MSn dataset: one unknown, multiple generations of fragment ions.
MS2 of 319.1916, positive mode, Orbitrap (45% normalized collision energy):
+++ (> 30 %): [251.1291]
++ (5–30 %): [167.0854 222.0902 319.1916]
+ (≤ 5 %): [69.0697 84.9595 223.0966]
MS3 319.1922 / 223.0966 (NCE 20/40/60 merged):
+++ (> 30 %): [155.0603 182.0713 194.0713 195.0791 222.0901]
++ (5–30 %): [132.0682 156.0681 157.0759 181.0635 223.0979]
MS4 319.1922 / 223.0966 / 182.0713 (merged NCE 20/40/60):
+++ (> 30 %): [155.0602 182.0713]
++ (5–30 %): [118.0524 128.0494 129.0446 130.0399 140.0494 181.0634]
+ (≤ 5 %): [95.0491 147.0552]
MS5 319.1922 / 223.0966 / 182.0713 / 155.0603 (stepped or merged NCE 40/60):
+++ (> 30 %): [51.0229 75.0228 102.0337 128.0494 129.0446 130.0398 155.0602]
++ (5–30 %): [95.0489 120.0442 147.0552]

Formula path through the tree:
C20H23N4+, minus C7H12 gives C13H11N4+, minus C2H3N gives C11H8N3+, minus CHN gives C10H7N2+
So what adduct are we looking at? [M+H]+
Which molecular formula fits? C20H22N4
Give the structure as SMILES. CCCc1cc(NC2CCCC2)n2c(nc3ccccc32)c1C#N
